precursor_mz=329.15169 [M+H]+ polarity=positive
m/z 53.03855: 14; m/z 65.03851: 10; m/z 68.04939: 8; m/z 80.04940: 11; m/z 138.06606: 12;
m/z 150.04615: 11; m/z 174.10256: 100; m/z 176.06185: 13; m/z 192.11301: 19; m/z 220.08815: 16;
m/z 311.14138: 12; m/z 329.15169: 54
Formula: C16H17FN6O
Fragments: 220.08815 C11H11FN3O+; 192.11301 C10H14N3O+; 174.10256 C10H12N3+
Smiles: C1(c2nc(C3CC3)n[nH]2)CCC(CNc2ncc(C#N)cc2F)O1
Name: 6-({[(2R,5S)-5-(3-cyclopropyl-1H-1,2,4-triazol-5-yl)oxolan-2-yl]methyl}amino)-5-fluoropyridine-3-carbonitrile
Instrument: Orbitrap ID-X, MSn scans merged into one pseudo-MS2
Collision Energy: NCE 20/30/40/60 merged
